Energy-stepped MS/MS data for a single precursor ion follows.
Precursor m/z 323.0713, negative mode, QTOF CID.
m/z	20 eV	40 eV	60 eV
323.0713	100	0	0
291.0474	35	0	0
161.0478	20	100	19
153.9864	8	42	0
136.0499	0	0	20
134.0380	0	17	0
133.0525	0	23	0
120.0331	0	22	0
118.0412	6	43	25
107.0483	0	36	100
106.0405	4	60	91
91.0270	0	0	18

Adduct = [M-H]-
Fragments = 291.0474 C13H9ClFN4O-; 153.9864 C7H2ClFN-; 136.0499 C6H6N3O-; 118.0412 C6H4N3-; 106.0405 C5H4N3-
Formula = C14H14ClFN4O2
Smiles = COC1CC(c2ncn[nH]2)N(C(=O)c2cccc(F)c2Cl)C1
